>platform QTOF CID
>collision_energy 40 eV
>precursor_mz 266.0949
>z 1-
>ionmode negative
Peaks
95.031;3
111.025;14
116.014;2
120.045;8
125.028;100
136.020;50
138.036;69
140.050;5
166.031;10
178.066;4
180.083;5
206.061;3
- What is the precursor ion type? [M-H]-
- Formula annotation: C12H14FN3O3
- What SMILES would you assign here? CC1CN(CC(=O)NC(N)=O)c2cccc(F)c2O1
